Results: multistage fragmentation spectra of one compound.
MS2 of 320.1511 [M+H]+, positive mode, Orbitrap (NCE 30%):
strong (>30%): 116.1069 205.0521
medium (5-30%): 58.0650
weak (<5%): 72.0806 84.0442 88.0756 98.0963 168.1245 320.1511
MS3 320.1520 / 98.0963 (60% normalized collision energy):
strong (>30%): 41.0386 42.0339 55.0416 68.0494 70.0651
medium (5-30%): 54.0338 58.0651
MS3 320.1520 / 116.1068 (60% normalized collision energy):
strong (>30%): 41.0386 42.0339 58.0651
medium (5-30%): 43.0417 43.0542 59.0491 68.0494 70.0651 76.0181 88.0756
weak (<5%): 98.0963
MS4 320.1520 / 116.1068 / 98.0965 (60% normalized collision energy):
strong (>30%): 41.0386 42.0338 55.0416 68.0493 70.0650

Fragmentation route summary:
C15H19FN5O2+, minus C9H7FN4O2 gives C6H12N+
C15H19FN5O2+, minus C9H5FN4O gives C6H14NO+, minus H2O gives C6H12N+
1. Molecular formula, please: C15H18FN5O2
2. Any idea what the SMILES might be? CC1COCCCN1C(=O)Nc1ccn(-c2ncccc2F)n1
